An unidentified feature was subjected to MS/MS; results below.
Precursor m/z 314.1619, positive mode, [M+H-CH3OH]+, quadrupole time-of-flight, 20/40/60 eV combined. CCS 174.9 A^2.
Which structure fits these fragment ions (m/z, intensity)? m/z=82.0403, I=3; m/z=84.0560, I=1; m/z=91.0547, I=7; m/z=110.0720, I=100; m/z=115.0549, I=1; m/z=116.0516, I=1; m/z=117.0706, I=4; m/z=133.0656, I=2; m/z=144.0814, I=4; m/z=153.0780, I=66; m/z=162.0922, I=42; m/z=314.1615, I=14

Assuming [M+H-CH3OH]+, what neutral mass results? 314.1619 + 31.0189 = 345.1808 Da.
Within 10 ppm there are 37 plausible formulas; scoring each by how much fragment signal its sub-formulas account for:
C14H24FN5O4 -1.1 ppm, 100%
C17H23N5O3 +2.2 ppm, 100%
C15H28N3O4P -2.6 ppm, 100%
Candidate C17H23N5O3 preferred (+2.2 ppm, RDBE 9); candidates such as C14H24FN5O4 achieve the same coverage only with more heteroatom kinds.
Can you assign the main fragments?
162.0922 C10H12NO+, loss of C6H8N4O
153.0780 C6H9N4O+, loss of C10H11NO
144.0814 C10H10N+, loss of C6H10N4O2
110.0720 C5H8N3+, loss of C11H12N2O2
91.0547 C7H7+, loss of C9H13N5O2
Formula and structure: C17H23N5O3; COc1cc(OC)cc(N2CCC(N(C)Cc3cn(C)nn3)C2=O)c1
